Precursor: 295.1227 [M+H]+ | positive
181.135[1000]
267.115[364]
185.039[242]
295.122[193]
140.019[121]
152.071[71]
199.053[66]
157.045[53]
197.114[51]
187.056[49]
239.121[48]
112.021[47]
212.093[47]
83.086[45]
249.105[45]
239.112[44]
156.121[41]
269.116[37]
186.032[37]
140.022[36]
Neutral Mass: 294.1150
Formula: C13H18N4O2S
Smiles: C1CCCC1CN1CCN(C(=O)c2cnns2)CC1=O
Instrument: Bruker timsTOF Pro 2
Collision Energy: 20 eV
Ccs: 173.0
